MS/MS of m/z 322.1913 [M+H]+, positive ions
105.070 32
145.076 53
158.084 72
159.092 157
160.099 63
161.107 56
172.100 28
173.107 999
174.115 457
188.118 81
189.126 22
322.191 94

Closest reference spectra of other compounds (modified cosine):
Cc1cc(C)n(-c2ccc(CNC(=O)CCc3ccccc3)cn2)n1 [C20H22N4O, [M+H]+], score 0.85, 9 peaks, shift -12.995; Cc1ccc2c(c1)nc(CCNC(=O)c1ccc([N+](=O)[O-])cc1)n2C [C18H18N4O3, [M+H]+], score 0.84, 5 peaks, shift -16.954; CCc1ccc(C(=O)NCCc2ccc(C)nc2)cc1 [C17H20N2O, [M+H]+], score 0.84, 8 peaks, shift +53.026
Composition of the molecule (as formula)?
C20H23N3O
Main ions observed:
174.115 C11H14N2+; 173.107 C11H13N2+; 159.092 C10H11N2+
Output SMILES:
CCc1nc2cc(CNC(=O)Cc3ccccc3C)ccc2n1C
Identify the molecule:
N-[(2-ETHYL-1-METHYL-1H-1,3-BENZODIAZOL-5-YL)METHYL]-2-(2-METHYLPHENYL)ACETAMIDE
MS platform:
Orbitrap ID-X
Which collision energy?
NCE 60
